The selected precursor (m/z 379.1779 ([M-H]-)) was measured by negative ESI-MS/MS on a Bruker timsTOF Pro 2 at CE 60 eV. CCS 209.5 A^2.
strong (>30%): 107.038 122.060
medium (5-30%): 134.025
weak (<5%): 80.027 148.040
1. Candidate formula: C21H24N4O3
2. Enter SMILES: CCc1ccc(-c2noc(CN(C)CC(=O)Nc3cccc(OC)c3)n2)cc1
